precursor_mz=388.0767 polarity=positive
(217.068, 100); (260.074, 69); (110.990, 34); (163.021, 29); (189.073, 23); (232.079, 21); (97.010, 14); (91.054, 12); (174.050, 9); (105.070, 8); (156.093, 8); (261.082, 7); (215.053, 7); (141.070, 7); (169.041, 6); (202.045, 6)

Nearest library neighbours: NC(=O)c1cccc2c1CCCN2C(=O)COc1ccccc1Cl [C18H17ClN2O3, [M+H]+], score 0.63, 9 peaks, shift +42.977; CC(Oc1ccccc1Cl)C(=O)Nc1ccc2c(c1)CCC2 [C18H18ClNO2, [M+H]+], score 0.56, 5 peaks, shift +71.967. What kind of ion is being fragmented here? [M+H-H2O]+. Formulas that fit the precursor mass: C20H20ClNO4S (-0.4 ppm), C16H13F2N7O2S (-4.8 ppm), C14H16FN3O10 (-4.9 ppm); 102 CHNOPSFCl formulas within 5 ppm. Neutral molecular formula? C20H20ClNO4S. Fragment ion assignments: 261.082 C14H15NO2S+; 260.074 C14H14NO2S+; 232.079 C13H14NOS+; 163.021 C9H7OS+; 105.070 C8H9+. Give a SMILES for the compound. CC(C)(Oc1ccc(Cl)cc1)C(=O)NCC(O)c1ccc(-c2ccsc2)o1. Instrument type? Orbitrap ID-X, MSn scans merged into one pseudo-MS2. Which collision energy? merged NCE 15/20/40/60.
